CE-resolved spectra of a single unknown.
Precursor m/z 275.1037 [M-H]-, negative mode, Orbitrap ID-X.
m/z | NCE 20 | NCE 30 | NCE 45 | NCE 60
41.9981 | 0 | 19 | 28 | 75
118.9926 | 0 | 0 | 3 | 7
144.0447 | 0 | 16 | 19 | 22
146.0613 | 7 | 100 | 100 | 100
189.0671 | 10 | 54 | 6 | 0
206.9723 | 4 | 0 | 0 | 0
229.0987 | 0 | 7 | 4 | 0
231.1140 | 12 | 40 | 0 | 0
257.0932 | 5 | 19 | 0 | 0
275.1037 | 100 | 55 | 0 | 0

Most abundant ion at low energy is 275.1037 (C14H15N2O4-); at high energy it is 146.0613 (C9H8NO-).
1. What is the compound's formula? C14H16N2O4
2. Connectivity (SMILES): O=C(O)CCCNC(=O)c1ccc2c(c1)CCC(=O)N2
